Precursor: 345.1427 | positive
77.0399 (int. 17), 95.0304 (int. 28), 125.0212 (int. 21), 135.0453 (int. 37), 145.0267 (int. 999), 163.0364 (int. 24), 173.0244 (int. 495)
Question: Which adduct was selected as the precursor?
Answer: [M+H]+
Question: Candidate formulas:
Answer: C18H23ClF2O2 (-0.1 ppm), C16H19F3N2O3 (+1.9 ppm), C12H21N6O4P (-2.2 ppm), C16H22F2N2O2S (-4.6 ppm), C18H20N2O5 (-5.2 ppm); 71 CHNOPSFCl formulas within 10 ppm
Question: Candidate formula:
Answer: C16H19F3N2O3
Question: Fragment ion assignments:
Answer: 145.0267 C7H4F3+
Question: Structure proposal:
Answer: O=C(O)CCCN1CCN(C(=O)c2ccc(C(F)(F)F)cc2)CC1
Question: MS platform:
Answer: Bruker timsTOF Pro 2
Question: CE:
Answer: 60 eV
Question: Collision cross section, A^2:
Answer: 182.9
